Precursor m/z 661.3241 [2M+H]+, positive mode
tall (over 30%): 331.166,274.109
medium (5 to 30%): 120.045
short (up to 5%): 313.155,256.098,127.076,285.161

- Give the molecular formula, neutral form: C18H22N2O4
- Determine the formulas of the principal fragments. 331.166 C18H23N2O4+, 274.109 C15H16NO4+, 120.045 C7H6NO+
- Canonical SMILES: O=C(CC1(C(=O)O)CCCC1)Nc1ccc(C(=O)NC2CC2)cc1
- Instrument: Bruker timsTOF Pro 2
- CE: 20/40/60 eV combined
- Collision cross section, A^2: 247.3
